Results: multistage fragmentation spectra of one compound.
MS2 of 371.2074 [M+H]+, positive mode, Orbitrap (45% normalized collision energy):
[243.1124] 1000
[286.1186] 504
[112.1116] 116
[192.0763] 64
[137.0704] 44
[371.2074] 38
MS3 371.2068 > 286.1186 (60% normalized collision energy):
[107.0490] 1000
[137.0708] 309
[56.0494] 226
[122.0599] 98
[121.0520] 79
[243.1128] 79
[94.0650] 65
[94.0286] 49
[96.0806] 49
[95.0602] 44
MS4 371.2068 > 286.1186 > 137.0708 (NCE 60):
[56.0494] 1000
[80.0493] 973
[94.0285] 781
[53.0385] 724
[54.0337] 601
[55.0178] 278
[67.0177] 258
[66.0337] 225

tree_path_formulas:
C20H27N4O3+ -(C5H11N)-> C15H16N3O3+ -(C8H7NO2)-> C7H9N2O+
1. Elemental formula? C20H26N4O3
2. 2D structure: CN1C(=O)NC(c2ccc(O)cc2)C2=C1CN(CCN1CCCCC1)C2=O
